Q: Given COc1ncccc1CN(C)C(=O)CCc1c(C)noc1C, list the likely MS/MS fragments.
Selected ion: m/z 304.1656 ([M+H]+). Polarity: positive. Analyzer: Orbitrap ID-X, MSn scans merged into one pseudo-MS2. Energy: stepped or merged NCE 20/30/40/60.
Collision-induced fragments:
<mz>42.034 51.023 53.039 65.038 67.054 92.049 93.057 94.065 96.044 110.060 122.060 304.165</mz>
<ab>42 24 155 514 33 201 59 180 25 1000 737 178</ab>
<ann>"C2H4N+" "" "" "" "" "C6H6N+" "C6H7N+" "C6H8N+" "C5H6NO+" "C6H8NO+" "C7H8NO+" "C16H22N3O3+"</ann>
